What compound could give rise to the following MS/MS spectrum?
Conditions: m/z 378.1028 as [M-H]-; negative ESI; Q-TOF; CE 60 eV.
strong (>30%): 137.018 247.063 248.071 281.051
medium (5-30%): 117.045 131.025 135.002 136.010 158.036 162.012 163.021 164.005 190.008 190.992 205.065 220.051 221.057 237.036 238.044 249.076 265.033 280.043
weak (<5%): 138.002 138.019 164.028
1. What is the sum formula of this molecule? C19H17N5O2S
2. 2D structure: CCCC(=O)Nc1nc2ccc(NC(=O)c3ccnc4[nH]ccc34)cc2s1
3. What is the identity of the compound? N-(2-butanamido-1,3-benzothiazol-6-yl)-1H-pyrrolo[2,3-b]pyridine-4-carboxamide
